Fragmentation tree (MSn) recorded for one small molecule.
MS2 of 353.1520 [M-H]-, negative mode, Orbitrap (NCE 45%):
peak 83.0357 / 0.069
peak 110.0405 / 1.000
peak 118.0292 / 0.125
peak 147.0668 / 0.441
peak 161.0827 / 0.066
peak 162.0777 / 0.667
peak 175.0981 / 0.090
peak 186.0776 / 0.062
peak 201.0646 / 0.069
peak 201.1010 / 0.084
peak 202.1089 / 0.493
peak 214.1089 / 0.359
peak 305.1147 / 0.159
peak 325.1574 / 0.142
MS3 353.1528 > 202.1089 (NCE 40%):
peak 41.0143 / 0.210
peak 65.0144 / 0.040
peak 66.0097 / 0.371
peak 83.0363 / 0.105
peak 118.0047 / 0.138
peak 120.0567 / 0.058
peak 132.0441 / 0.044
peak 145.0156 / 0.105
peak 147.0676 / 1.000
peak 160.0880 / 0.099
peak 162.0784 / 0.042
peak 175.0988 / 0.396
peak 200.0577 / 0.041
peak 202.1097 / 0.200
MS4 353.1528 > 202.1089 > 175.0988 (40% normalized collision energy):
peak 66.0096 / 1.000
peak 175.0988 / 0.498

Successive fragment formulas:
C18H18FN6O- -(C8H6FNO)-> C10H12N5- -(CHN)-> C9H11N4-
So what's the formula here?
C18H19FN6O
Predicted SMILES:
CCc1cc(NC2CCCN(c3ccccc3F)C2=O)n2ncnc2n1
